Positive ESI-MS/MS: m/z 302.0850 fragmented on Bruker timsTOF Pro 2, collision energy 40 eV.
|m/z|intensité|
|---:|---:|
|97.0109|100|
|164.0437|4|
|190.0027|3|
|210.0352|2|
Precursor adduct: [M+H-CH3OH]+. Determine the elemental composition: C17H19NO4S. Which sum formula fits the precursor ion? C16H16NO3S+. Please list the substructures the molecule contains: amide, methoxy, benzene ring, thiophene. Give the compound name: N-(2-methoxyethyl)-N-[(thiophen-2-yl)methyl]-2,3-dihydro-1,4-benzodioxine-6-carboxamide. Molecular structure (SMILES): COCCN(Cc1cccs1)C(=O)c1ccc2c(c1)OCCO2.
